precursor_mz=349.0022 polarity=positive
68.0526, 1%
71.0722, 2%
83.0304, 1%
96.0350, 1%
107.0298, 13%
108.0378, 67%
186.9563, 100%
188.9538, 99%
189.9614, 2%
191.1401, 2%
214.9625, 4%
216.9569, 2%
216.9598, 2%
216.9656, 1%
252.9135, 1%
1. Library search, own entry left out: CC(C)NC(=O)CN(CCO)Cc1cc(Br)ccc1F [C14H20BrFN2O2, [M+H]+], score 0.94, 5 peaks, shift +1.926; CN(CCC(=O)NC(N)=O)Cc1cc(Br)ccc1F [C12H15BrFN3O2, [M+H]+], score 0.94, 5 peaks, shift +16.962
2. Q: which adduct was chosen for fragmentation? [M+H]+
3. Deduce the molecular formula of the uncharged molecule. C12H14BrFN2O2S
4. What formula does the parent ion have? C12H15BrFN2O2S+
5. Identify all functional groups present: nitrile, sulfonamide, benzene ring, aryl fluoride, aryl bromide
6. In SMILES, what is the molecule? Cc1cc(F)c(Br)cc1S(=O)(=O)N(C)C(C)CC#N
7. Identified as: 5-bromo-N-(1-cyanopropan-2-yl)-4-fluoro-N,2-dimethylbenzene-1-sulfonamide
8. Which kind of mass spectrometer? Bruker timsTOF Pro 2
9. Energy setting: 40 eV
10. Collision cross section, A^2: 162.3
